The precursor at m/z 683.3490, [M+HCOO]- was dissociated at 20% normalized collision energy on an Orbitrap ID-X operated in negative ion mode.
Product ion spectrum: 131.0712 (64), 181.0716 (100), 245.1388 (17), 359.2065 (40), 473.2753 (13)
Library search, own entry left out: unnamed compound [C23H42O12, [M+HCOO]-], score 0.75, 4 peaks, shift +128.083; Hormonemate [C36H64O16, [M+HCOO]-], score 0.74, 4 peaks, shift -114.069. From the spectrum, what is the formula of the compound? C30H54O14. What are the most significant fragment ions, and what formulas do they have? 473.2753 C24H41O9-, 359.2065 C18H31O7-, 245.1388 C12H21O5-, 181.0716 C6H13O6-, 131.0712 C6H11O3-. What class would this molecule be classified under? Organic acids and derivatives > Peptidomimetics > Depsipeptides. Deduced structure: O=C(OC(C(=O)OC(C(=O)OC(C(=O)OCC(O)C(O)C(O)C(O)CO)C(C)CC)C(C)CC)C(C)CC)C(O)C(C)CC.
